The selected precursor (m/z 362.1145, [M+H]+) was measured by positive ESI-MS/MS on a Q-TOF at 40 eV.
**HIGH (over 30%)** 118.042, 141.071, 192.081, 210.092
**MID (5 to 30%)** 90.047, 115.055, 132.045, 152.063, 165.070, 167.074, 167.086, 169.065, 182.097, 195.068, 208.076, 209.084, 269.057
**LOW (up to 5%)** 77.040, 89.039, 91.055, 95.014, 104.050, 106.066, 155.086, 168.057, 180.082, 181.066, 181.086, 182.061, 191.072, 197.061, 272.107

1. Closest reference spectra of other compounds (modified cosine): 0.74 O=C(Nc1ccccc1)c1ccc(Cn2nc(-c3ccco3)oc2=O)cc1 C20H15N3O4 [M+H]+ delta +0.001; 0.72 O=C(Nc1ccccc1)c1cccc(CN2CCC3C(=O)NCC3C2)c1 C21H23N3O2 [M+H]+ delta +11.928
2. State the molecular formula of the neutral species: C20H15N3O4
3. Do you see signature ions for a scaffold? 91.055 = benzyl/tropylium
4. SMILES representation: O=C(Nc1ccccc1)c1cccc(Cn2nc(-c3ccco3)oc2=O)c1
5. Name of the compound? 3-{[5-(furan-2-yl)-2-oxo-2,3-dihydro-1,3,4-oxadiazol-3-yl]methyl}-N-phenylbenzamide
